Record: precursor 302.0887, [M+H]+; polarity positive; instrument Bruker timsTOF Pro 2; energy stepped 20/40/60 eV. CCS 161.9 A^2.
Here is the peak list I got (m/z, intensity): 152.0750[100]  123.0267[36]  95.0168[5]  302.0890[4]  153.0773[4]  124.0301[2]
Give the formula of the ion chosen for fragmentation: C13H20NO3S2+
Annotate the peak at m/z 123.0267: C7H7S+
Neutral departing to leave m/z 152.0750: C8H6OS
What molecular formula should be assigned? C13H19NO3S2
Tentative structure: CC(CS(C)(=O)=O)N(C)C(=O)CSc1ccccc1
